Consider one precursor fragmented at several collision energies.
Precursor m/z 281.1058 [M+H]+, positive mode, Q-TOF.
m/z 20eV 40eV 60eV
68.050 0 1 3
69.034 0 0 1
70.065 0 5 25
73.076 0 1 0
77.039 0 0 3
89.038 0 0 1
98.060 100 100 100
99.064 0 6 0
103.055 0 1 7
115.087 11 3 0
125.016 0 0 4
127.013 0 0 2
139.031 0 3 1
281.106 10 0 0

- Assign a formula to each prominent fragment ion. 115.087 C5H11N2O+, 98.060 C5H8NO+, 70.065 C4H8N+
- Empirical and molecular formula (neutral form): C14H17ClN2O2
- Report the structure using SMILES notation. CN1CC(NC(=O)CCc2cccc(Cl)c2)CC1=O
